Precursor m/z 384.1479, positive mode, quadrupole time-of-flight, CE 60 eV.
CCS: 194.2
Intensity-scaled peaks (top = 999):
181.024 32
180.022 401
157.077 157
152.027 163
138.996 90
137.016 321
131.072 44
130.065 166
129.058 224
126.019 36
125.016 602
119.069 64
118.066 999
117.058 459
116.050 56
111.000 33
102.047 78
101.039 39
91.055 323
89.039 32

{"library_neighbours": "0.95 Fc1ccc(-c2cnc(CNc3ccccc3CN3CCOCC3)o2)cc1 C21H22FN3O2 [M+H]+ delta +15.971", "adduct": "[M+H]+", "neutral_mass": "383.1401", "candidate_formulas": "C11H25N7O4S2 (-0.8 ppm), C21H22ClN3O2 (+1.5 ppm), C26H22ClN (-9.0 ppm); 98 CHNOPSFCl formulas within 10 ppm", "formula": "C21H22ClN3O2", "fragments": "180.022 C9H7ClNO+; 125.016 C7H6Cl+; 118.066 C8H8N+; 117.058 C8H7N+; 91.055 C7H7+", "smiles": "c1cccc(NCc2ncc(-c3ccc(Cl)cc3)o2)c1CN1CCOCC1", "name": "N-{[5-(4-chlorophenyl)-1,3-oxazol-2-yl]methyl}-2-[(morpholin-4-yl)methyl]aniline"}
